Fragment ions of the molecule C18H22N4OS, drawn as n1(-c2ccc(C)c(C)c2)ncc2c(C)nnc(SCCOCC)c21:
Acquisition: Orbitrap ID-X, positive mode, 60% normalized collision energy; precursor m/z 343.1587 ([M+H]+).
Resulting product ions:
over 30% | 45.0332 / 58.9946 / 137.0414 / 210.1022 / 271.1007 / 297.1167
5 to 30% | 61.0102 / 77.0051 / 105.0692 / 197.1069 / 222.1016 / 223.0977 / 225.0476 / 226.0555 / 237.1137 / 239.1284 / 241.0774 / 254.0645 / 269.0869 / 281.0854
